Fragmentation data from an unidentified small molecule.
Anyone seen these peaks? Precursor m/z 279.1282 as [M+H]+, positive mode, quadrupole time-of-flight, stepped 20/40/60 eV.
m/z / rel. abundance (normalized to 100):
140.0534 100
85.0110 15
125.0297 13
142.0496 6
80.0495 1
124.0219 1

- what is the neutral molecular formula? C13H18N4OS
- Substructure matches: secondary amine; thiazole
- Molecular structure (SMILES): CC(NCc1nc(C2CC2)no1)c1csc(CC)n1
